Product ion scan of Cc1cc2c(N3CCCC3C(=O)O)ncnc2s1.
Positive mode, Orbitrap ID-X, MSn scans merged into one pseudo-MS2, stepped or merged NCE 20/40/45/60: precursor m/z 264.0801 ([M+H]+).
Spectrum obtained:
53.0385 [8] [C4H5+] 97.0106 [7] 122.0058 [7] 124.0214 [25]
136.0215 [7] 137.0293 [7] 149.0167 [12] [C7H5N2S+] 150.0245 [14] [C7H6N2S+]
151.0323 [49] [C7H7N2S+] 163.0324 [9] [C8H7N2S+] 164.0401 [20] 165.0480 [7]
178.0433 [72] [C8H8N3S+] 190.0432 [24] [C9H8N3S+] 191.0510 [11] [C9H9N3S+] 191.0636 [6] [C10H11N2S+]
192.0589 [7] [C9H10N3S+] 218.0746 [32] [C11H12N3S+] 220.0901 [99] [C11H14N3S+] 264.0799 [100] [C12H14N3O2S+]
